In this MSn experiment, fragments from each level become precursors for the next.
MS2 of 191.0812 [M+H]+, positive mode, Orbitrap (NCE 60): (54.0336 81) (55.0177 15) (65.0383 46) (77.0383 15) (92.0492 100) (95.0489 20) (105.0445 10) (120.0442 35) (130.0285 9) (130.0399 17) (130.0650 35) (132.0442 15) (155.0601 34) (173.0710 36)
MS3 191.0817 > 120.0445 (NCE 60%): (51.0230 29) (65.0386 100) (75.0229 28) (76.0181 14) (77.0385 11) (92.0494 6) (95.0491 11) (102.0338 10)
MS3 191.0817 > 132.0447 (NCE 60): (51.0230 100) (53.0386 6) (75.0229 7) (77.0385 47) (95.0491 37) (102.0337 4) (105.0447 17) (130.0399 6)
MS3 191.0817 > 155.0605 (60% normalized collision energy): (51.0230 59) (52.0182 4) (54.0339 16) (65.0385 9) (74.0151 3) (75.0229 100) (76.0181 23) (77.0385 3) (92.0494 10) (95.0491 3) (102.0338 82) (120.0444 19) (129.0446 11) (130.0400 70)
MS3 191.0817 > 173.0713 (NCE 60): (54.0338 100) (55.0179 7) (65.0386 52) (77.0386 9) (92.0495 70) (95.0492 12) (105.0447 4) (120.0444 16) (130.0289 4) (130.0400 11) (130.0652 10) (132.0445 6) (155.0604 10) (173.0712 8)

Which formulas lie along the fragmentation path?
C10H11N2O2+ -(C2H5NO)-> C8H6NO+
C10H11N2O2+ -(H4O2)-> C10H7N2+
C10H11N2O2+ -(H2O)-> C10H9N2O+
Which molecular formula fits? C10H10N2O2
State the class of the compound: Organoheterocyclic compounds > Diazanaphthalenes > Benzodiazines
Library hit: Chrysogine
Molecular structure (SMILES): CC(O)c1nc(=O)c2ccccc2[nH]1
Natural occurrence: Penicillium chrysogenum, Gibberella pulicaris, Fusarium roseum
